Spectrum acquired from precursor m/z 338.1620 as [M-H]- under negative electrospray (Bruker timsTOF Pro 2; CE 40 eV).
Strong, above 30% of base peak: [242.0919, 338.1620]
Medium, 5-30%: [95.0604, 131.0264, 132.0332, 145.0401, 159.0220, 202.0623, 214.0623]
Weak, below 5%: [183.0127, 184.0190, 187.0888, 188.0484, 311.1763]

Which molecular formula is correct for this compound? C18H21N5O2. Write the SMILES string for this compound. CCc1nccn1C1CCCN(C(=O)c2ccc3[nH]c(=O)[nH]c3c2)C1.
